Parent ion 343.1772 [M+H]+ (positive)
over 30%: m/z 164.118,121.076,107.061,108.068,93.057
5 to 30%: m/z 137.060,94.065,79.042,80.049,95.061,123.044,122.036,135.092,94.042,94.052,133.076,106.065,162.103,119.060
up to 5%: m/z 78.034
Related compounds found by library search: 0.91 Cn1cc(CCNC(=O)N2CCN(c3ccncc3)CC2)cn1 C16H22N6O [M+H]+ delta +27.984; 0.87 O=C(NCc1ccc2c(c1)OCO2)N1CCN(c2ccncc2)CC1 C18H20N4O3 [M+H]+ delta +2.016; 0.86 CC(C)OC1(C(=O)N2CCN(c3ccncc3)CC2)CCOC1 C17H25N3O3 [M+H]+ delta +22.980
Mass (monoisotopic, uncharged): 342.1692
From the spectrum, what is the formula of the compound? C18H22N4O3
What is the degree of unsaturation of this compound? 10
Propose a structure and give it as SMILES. COc1ccc(CNC(=O)N2CCN(c3ccncc3)CC2)cc1O
Chemical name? N-[(3-hydroxy-4-methoxyphenyl)methyl]-4-(pyridin-4-yl)piperazine-1-carboxamide
Instrument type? Bruker timsTOF Pro 2
Collision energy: 60 eV
CCS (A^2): 171.4
